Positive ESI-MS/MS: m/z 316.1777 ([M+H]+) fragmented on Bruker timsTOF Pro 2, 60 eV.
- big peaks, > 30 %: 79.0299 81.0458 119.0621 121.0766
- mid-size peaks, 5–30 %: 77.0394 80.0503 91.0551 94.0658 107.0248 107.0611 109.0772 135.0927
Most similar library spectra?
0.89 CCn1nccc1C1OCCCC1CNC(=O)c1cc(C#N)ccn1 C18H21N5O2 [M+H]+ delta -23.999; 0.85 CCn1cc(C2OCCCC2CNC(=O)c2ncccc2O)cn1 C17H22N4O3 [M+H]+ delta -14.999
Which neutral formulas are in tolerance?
C16H21N5O2 (+2.9 ppm), C15H26ClN3O2 (-3.0 ppm), C13H22F5N3 (-9.4 ppm); 24 CHNOPSFCl formulas within 10 ppm
Elemental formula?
C16H21N5O2
Peak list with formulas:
119.0621 C7H7N2+, 81.0458 C4H5N2+, 79.0299 C4H3N2+
Output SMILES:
C(C)n1nccc1C1OCCCC1CNC(=O)c1ccncn1
